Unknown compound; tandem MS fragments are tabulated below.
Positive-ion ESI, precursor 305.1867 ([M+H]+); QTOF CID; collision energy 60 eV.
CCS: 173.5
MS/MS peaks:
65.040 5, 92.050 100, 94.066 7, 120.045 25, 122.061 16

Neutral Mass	304.1787
Precursor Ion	C17H25N2O3+
Fragments	122.061 C7H8NO+, 120.045 C7H6NO+, 94.066 C6H8N+, 92.050 C6H6N+, 65.040 C5H5+
Formula	C17H24N2O3
Rdbe	7
Groups	amide; pyridine; piperidine
Smiles	C1CC(OCC2CCOC2)CCN1C(=O)c1cccnc1C
